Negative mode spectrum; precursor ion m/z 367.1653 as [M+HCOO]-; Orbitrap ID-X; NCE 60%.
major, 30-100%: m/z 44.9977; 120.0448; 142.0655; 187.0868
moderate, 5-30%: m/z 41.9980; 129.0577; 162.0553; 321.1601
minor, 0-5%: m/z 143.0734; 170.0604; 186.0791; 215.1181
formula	C20H22N2O2
groups	amide; benzene ring; indole
name	N-[(4-ETHOXYPHENYL)METHYL]-3-(1H-INDOL-4-YL)PROPANAMIDE
smiles	c1cc(CNC(=O)CCc2cccc3[nH]ccc23)ccc1OCC
